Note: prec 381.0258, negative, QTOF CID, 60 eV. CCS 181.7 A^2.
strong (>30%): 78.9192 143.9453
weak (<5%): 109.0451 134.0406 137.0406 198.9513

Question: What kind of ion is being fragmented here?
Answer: [M-H]-
Question: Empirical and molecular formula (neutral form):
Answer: C16H16BrFN2O3
Question: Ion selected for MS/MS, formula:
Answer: C16H15BrFN2O3-
Question: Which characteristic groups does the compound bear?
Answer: carboxylic acid; amide; benzene ring; aryl fluoride; aryl bromide
Question: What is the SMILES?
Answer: CCn1cc(Br)cc1C(=O)N(CC(=O)O)Cc1ccc(F)cc1
